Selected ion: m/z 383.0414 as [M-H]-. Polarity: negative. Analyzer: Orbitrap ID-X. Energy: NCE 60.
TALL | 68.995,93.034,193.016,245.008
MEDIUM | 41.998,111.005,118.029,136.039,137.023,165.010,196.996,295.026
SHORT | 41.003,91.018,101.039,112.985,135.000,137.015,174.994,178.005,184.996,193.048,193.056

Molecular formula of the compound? C17H12ClF3N2O3
Substructure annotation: amide; phenol; alcohol; benzene ring; trifluoromethyl; aryl chloride
Any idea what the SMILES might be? O=C(c1ccccc1O)N1N=C(c2ccc(Cl)cc2)CC1(O)C(F)(F)F
